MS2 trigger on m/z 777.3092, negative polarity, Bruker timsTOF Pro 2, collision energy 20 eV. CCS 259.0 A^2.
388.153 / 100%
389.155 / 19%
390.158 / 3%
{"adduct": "[2M-H]-", "neutral_mass": "389.1587", "formula": "C19H23N3O6", "fragments": "388.153 C19H22N3O6-"}
